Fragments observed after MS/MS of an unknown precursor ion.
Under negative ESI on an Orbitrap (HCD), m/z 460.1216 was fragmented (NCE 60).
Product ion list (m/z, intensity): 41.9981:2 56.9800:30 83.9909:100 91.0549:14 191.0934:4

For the [M+Cl]- case the neutral comes to 460.1216 - 34.9694 = 425.1522 Da.
Got 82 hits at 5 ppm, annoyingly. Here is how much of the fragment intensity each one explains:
C21H23N5O3S +0.1 ppm, 100%
C17H28FNO8S +0.5 ppm, 100%
C13H27N7O5S2 +1.6 ppm, 100%
C16H26F3N5OS2 -2.1 ppm, 100%
Coverage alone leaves C21H23N5O3S and C13H27N7O5S2 tied. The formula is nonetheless C21H23N5O3S (+0.1 ppm, RDBE 13).
So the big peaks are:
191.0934 C9H11N4O-, loss of C12H12ClNO2S
91.0549 C7H7-, loss of C14H16ClN5O3S
83.9909 C3H2NS-, loss of C18H21ClN4O3
Substructures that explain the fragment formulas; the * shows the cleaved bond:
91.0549 *Cc1ccccc1
83.9909 *c1cncs1
Structure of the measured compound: 4-{[1-(2-phenylethyl)-1H-1,2,3-triazol-4-yl]methyl}-1-(1,3-thiazole-5-carbonyl)piperidine-4-carboxylic acid, C21H23N5O3S, O=C(c1cncs1)N1CCC(Cc2cn(CCc3ccccc3)nn2)(C(=O)O)CC1.
